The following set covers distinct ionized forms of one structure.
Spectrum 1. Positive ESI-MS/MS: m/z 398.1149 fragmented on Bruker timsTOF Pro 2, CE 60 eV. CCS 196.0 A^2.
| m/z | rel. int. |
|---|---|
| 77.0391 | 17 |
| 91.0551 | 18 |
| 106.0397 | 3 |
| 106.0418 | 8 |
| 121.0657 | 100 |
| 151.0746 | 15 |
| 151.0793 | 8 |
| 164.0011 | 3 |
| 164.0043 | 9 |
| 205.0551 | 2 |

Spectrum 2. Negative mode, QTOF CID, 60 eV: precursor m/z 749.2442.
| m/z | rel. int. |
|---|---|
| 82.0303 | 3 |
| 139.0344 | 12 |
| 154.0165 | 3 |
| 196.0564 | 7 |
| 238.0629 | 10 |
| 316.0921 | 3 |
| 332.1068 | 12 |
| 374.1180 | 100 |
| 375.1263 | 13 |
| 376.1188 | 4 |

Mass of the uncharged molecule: 375.1257 from 398.1149 as [M+Na]+, 375.1257 from 749.2442 as [2M-H]-.
Formula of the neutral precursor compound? C18H21N3O4S
Label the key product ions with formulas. from the [2M-H]- precursor, 374.1180 C18H20N3O4S-, 139.0344 C6H7N2S-
Proposed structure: COc1ccc(CN(C(=O)c2csc(NC(C)=O)n2)C2CC2)c(OC)c1
